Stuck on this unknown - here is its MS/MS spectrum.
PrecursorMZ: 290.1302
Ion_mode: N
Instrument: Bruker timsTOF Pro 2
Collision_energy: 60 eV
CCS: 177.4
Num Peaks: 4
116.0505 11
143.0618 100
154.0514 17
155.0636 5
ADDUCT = [M-H]-
NEUTRAL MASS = 291.1372
PRECURSOR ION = C18H16N3O-
FORMULA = C18H17N3O
GROUPS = amide; benzene ring; pyrazole
SMILES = Cc1ccccc1NC(=O)Cn1cc(-c2ccccc2)cn1
